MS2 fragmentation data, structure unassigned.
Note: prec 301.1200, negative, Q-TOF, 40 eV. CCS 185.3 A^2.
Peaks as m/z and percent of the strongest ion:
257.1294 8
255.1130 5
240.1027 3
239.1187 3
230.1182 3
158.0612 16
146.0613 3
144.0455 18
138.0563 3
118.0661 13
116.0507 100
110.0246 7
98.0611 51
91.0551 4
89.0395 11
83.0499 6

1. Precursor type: [M-H]-
2. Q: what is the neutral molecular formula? C16H18N2O4
3. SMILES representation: C(C(=O)N1Cc2ccc(C(=O)O)cc2C1)N1CCCCC1=O
